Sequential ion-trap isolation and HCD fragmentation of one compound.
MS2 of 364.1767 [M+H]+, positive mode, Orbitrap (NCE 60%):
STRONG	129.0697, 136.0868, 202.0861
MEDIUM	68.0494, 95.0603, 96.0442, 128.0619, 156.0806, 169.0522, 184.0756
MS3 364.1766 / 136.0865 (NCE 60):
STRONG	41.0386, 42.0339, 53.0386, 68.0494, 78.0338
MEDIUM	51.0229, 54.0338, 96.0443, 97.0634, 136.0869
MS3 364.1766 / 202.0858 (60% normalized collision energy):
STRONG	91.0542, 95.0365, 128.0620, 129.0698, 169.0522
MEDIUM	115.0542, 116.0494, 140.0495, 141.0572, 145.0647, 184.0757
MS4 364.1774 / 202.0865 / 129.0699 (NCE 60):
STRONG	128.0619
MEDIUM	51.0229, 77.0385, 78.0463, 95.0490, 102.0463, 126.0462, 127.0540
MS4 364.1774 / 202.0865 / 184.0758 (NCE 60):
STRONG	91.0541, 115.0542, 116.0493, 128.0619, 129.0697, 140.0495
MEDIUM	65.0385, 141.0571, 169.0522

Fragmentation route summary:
C20H22N5O2+, minus C13H12N2O2 gives C7H10N3+
- Empirical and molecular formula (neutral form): C20H21N5O2
- Enter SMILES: Cc1cccc(Oc2ccc(C(=O)NC3CCc4nnc(C)n4C3)nc2)c1
- Identify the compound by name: N-{3-methyl-5H,6H,7H,8H-[1,2,4]triazolo[4,3-a]pyridin-6-yl}-5-(3-methylphenoxy)pyridine-2-carboxamide
